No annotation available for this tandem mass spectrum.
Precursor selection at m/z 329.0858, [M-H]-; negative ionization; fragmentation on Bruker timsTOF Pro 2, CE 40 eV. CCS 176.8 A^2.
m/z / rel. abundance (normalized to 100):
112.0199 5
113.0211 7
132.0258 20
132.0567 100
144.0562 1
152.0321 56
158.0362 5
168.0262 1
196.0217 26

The [M-H]- assignment implies a neutral mass of 329.0858 + 1.0073 = 330.0931 Da.
Formula: C16H12F2N4O2, +0.7 ppm, RDBE 12 (one of 79 candidates at 10 ppm).
Product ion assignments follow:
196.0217 C9H4F2NO2-, loss of C7H7N3
158.0362 C8H4N3O-, loss of C8H7F2NO
152.0321 C8H4F2N-, loss of C8H7N3O2
132.0567 C7H6N3-, loss of C9H5F2NO2
132.0258 C8H3FN-, loss of C8H8FN3O2
113.0211 C6H3F2-, loss of C10H8N4O2
Likely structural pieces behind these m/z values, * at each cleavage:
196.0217 *C(=O)CNC(=O)c1cc(F)cc(F)c1
158.0362 *C(=O)Nc1nc2ccccc2[nH]1
132.0567 *Nc1nc2ccccc2[nH]1
113.0211 *c1cc(F)cc(F)c1
We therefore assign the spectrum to c1(F)cc(F)cc(C(=O)NCC(=O)Nc2nc3ccccc3[nH]2)c1, a compound of formula C16H12F2N4O2.
